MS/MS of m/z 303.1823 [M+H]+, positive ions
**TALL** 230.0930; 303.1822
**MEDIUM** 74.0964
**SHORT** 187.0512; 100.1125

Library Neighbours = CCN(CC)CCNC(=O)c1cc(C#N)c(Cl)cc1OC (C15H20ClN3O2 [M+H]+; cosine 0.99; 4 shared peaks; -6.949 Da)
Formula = C16H22N4O2
Smiles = CCN(CC)CCNC(=O)c1ccc(-c2nc(C)no2)cc1
Instrument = Bruker timsTOF Pro 2
Collision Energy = 20 eV
Ccs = 179.3
